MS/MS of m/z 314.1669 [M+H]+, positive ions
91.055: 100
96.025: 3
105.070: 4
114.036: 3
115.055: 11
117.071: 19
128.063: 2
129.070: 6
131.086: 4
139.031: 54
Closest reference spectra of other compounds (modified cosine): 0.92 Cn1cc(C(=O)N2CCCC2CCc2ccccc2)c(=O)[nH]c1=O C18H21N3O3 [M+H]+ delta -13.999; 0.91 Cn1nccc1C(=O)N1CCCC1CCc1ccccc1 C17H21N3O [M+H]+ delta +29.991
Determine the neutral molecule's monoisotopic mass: 313.1590
Top-ranked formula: C18H20FN3O
What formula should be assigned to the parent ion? C18H21FN3O+
MS2 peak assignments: 139.031 C6H4FN2O+; 129.070 C10H9+; 105.070 C8H9+
Which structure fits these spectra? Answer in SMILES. O=C(Nc1ccncc1F)N1CCC(Cc2ccccc2)CC1
Which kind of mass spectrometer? Bruker timsTOF Pro 2
CE: 60 eV
Collision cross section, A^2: 184.3
